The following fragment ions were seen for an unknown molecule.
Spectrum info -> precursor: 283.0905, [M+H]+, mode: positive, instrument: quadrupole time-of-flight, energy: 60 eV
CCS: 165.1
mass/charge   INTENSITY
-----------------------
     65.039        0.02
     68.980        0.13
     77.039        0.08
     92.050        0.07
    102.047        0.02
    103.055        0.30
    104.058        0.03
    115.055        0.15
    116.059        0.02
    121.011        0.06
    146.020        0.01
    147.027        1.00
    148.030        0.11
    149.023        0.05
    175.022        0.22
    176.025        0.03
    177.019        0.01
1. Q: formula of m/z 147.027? C9H7S+
2. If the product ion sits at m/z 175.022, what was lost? C6H8N2
3. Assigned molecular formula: C16H14N2OS
4. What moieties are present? amide; benzene ring; pyridine; thiophene
5. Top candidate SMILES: Cc1cccc(NC(=O)c2sc3ccccc3c2C)n1
